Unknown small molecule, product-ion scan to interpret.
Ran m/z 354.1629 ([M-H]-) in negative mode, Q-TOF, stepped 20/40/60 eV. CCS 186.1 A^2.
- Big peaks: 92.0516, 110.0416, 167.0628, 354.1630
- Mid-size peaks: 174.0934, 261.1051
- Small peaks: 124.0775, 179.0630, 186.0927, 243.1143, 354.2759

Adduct [M-H]- -> M = 354.1629 + 1.0073 = 355.1702 Da
49 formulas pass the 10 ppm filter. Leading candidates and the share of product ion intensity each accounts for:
C11H24F2N7O2P +1.3 ppm, 100%
C20H22FN3O2 +1.6 ppm, 100%
C17H23F2N3O3 -1.6 ppm, 100%
C18H27FNO3P -3.0 ppm, 100%
C13H19F2N9O +6.0 ppm, 100%
Product-ion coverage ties C20H22FN3O2 with C17H23F2N3O3; formula assigned as C20H22FN3O2 (+1.6 ppm, RDBE 11).
Explaining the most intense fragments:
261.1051 C14H14FN2O2-, loss of C6H7N
243.1143 C14H15N2O2-, loss of C6H6FN
167.0628 C8H8FN2O-, loss of C12H13NO
110.0416 C6H5FN-, loss of C14H16N2O2
Pretty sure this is N(C(=O)CN1CCC(C(=O)Nc2ccccc2)CC1)c1ccc(F)cc1 - formula checks out as C20H22FN3O2.
